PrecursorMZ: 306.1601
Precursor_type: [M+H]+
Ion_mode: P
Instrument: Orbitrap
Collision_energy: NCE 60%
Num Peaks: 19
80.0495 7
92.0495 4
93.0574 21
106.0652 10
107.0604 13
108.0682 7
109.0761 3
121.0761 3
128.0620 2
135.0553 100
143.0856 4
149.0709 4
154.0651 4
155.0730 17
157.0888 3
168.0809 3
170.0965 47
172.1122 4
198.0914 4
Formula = C19H19N3O
Smiles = Cc1ccc(-n2cccc2CC(=O)NCc2ccncc2)cc1
Name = 2-[1-(4-METHYLPHENYL)-1H-PYRROL-2-YL]-N-[(PYRIDIN-4-YL)METHYL]ACETAMIDE
